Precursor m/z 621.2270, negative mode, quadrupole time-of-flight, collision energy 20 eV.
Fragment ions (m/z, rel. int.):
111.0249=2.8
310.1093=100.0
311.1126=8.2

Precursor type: [2M-H]-. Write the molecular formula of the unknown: C15H18FNO5. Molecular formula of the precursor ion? C30H35F2N2O10-. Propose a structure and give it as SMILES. O=C(O)C1COCCN1C(=O)CCCOc1ccccc1F.
